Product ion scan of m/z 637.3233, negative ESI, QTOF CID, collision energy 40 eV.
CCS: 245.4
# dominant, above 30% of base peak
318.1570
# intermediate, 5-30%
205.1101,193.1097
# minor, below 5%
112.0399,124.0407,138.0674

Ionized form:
[2M-H]-
Give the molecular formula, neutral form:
C15H21N5O3
Structural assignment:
CNC(=O)C1CC(=O)N(C2CN(C(=O)c3nc(C)[nH]c3C)C2)C1
